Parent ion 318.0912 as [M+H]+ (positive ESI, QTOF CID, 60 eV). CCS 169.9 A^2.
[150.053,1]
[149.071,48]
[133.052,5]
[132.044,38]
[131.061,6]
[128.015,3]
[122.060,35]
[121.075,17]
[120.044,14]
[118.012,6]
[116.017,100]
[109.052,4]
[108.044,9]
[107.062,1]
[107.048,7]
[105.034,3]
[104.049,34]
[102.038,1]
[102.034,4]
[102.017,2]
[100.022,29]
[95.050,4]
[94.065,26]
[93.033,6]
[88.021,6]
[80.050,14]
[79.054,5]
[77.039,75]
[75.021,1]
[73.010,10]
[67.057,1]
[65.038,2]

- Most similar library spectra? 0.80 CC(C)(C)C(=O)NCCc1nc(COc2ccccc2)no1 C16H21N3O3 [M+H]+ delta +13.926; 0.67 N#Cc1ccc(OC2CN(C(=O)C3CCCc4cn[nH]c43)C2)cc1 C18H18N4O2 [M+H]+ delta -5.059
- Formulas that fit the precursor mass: C9H21Cl2N5OS (-1.5 ppm), C15H15N3O3S (+1.6 ppm), C10H10F3N7O2 (-2.8 ppm), C12H19ClF3NOS (+3.6 ppm), C17H13F2NO3 (-7.7 ppm); 59 CHNOPSFCl formulas within 10 ppm
- Deduce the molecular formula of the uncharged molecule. C15H15N3O3S
- Do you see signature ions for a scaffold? 77.039 = phenyl
- Suggested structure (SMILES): Cc1csc(=O)n1CCc1nc(COc2ccccc2)no1
- Identified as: 4-methyl-3-{2-[3-(phenoxymethyl)-1,2,4-oxadiazol-5-yl]ethyl}-2,3-dihydro-1,3-thiazol-2-one
